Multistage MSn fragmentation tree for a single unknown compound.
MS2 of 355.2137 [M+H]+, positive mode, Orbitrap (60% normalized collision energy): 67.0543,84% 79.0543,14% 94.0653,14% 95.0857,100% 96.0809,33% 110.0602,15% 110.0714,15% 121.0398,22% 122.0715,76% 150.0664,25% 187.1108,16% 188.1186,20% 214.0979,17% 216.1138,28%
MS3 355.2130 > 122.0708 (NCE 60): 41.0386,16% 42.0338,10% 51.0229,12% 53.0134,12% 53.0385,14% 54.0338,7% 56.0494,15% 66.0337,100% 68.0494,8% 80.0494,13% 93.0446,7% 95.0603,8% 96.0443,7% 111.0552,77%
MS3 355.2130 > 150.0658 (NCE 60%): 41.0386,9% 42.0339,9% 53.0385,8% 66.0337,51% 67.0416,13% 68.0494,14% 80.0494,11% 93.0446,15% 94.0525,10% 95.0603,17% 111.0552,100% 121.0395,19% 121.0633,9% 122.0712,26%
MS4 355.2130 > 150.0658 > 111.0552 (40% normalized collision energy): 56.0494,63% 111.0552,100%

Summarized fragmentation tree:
C20H27N4O2+ -(C14H19NO2)-> C6H8N3+
C20H27N4O2+ -(C13H19NO)-> C7H8N3O+ -(C2HN)-> C5H7N2O+
Q: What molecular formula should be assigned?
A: C20H26N4O2
Q: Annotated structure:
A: O=C(C1CCCC2CC21)N1CCC2(C1)CN(c1ncc3c(n1)COC3)C2
